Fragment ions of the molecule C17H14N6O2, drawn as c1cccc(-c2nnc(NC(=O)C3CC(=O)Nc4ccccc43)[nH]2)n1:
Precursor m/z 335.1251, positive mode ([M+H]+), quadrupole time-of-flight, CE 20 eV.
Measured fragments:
INTENSE [over 30%]: m/z 162.078 335.126
MODERATE [5 to 30%]: m/z 146.061 289.121
FAINT [up to 5%]: m/z 174.056 317.116
CCS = 184.4
